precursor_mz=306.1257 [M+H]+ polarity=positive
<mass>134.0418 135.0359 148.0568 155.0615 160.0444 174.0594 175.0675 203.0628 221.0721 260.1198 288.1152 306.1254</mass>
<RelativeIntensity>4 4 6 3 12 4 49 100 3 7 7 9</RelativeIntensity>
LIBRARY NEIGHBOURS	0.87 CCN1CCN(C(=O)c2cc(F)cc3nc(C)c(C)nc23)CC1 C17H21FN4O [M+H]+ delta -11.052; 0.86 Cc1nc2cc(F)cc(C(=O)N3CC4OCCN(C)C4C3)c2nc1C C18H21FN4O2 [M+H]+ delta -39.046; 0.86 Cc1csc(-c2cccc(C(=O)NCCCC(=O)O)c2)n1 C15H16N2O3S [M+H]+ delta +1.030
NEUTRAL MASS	305.1176
CANDIDATE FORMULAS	C15H16FN3O3 (+2.8 ppm), C11H15N9S (+4.3 ppm), C12H20ClF4NO (+4.8 ppm), C10H17ClFN7O (+5.6 ppm), C10H22F3N3S2 (-7.5 ppm); 42 CHNOPSFCl formulas within 10 ppm
FORMULA	C15H16FN3O3
FRAGMENTS	288.1152 C15H15FN3O2+; 260.1198 C14H15FN3O+; 203.0628 C11H8FN2O+; 175.0675 C10H8FN2+; 160.0444 C9H5FN2+
RDBE	9
GROUPS	carboxylic acid, amide, benzene ring, aryl fluoride
SMILES	Cc1nc2cc(F)cc(C(=O)N(C)C(C)C(=O)O)c2nc1C
NAME	2-[1-(7-fluoro-2,3-dimethylquinoxalin-5-yl)-N-methylformamido]propanoic acid
INSTRUMENT	Bruker timsTOF Pro 2
COLLISION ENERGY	stepped 20/40/60 eV
CCS	165.6
